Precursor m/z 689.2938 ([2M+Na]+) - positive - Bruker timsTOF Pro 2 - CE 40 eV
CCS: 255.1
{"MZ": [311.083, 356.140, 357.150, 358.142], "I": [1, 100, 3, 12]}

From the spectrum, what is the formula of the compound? C17H23N3O2S
